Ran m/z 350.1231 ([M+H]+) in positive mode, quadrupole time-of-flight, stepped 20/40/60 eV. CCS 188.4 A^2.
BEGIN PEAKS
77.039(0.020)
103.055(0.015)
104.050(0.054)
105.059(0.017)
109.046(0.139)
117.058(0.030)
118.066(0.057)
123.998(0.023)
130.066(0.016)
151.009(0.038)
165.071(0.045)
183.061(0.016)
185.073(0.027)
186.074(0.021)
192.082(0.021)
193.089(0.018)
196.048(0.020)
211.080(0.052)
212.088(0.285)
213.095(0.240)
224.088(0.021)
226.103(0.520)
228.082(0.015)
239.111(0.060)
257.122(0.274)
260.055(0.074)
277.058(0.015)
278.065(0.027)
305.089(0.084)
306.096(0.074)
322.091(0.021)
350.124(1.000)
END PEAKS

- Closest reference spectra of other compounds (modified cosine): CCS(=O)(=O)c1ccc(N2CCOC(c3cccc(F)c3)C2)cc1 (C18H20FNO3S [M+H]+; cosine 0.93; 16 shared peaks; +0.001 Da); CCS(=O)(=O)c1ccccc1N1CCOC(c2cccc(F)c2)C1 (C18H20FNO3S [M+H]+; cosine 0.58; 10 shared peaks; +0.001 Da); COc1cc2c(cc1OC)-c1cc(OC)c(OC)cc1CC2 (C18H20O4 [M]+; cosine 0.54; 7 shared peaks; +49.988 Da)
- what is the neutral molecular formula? C18H20FNO3S
- Can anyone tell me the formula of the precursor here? C18H21FNO3S+
- Are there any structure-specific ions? 109.046 = fluorobenzyl
- Give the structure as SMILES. CCS(=O)(=O)c1ccc(N2CCOC(c3ccccc3F)C2)cc1
